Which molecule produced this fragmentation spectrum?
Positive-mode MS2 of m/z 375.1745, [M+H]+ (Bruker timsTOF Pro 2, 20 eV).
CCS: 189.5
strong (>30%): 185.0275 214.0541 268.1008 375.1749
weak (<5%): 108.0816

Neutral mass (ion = [M+H]+): 375.1745 - 1.0073 = 374.1672 Da.
Elemental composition C20H26N2O3S (+2.2 ppm, RDBE 9), picked from 90 formulas within 10 ppm.
Fragment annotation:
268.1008 C13H18NO3S+, loss of C7H9N
214.0541 C9H12NO3S+, loss of C11H15N
185.0275 C8H9O3S+, loss of C12H18N2
Substructure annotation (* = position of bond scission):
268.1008 *C1CCN(S(=O)(=O)c2cc(C)ccc2OC)CC1
185.0275 *S(=O)(=O)c1cc(C)ccc1OC
The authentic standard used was 1-(2-methoxy-5-methylbenzenesulfonyl)-N-(3-methylphenyl)piperidin-4-amine, C20H26N2O3S, SMILES COc1ccc(C)cc1S(=O)(=O)N1CCC(Nc2cccc(C)c2)CC1.
